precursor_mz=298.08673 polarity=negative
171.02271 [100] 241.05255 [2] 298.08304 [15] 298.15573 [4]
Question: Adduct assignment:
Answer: [M-H]-
Question: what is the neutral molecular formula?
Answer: C12H17N3O4S
Question: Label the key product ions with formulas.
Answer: 171.02271 C6H7N2O2S-
Question: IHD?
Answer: 6
Question: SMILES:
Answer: CS(=O)(=O)c1ccc(NC(=O)NC2CCOCC2)cn1
Question: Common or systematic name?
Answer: 3-(6-methanesulfonylpyridin-3-yl)-1-(oxan-4-yl)urea
Question: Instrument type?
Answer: Orbitrap ID-X
Question: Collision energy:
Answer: 20% (normalized)
